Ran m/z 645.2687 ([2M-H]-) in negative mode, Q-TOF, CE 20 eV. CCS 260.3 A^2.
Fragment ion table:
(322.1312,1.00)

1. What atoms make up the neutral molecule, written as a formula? C17H17N5O2
2. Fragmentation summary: 322.1312 C17H16N5O2-
